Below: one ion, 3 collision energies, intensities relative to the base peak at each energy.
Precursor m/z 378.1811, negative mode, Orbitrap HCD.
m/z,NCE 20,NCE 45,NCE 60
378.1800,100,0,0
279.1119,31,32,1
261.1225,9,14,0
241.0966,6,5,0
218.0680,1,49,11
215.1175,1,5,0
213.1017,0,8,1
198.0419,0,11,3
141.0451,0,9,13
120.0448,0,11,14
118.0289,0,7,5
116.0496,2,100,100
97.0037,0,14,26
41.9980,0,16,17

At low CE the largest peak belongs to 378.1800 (C22H24N3O3-); by high CE, 116.0496 (C8H6N-) is largest.
1. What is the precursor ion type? [M-H]-
2. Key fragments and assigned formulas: 261.1225 C14H17N2O3-; 218.0680 C11H10N2O3-; 198.0419 C11H6N2O2-; 141.0451 C9H5N2-; 120.0448 C7H6NO-; 116.0496 C8H6N-; 41.9980 CNO-
3. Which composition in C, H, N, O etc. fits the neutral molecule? C22H25N3O3
4. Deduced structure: COc1ccc(CNC(=O)C(NC(=O)c2cc3ccccc3[nH]2)C(C)C)cc1
5. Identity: EiM08-08769
